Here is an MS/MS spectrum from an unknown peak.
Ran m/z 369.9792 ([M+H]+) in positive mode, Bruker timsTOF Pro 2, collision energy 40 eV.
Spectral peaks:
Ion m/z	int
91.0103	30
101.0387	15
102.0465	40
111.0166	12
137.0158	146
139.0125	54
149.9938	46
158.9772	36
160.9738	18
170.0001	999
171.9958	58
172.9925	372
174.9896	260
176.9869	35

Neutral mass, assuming [M+H]+: 369.9792 - 1.0073 = 368.9719 Da.
formula_candidates=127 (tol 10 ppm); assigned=C12H8Cl2F3N3OS; error=+0.5 ppm; rdbe=8
Top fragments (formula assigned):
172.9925 C8H7Cl2+, loss of C4H2F3N3OS
170.0001 C3H3F3N3S+, loss of C9H6Cl2O
137.0158 C8H6Cl+, loss of C4H3ClF3N3OS
Annotation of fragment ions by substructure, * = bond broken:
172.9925 *CCc1cccc(Cl)c1Cl
170.0001 *Nc1nnc(C(F)(F)F)s1
Matched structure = 3-(2,3-dichlorophenyl)-N-[5-(trifluoromethyl)-1,3,4-thiadiazol-2-yl]propanamide, C12H8Cl2F3N3OS, c1ccc(CCC(=O)Nc2nnc(C(F)(F)F)s2)c(Cl)c1Cl
